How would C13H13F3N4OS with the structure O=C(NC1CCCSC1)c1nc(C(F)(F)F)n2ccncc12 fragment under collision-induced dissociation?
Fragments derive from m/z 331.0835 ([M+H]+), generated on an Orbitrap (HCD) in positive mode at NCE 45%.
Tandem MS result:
strong (>30%): 101.0417
medium (5-30%): 58.9949 67.0541 231.0489
weak (<5%): 87.0261 188.0430 234.0486 331.0837
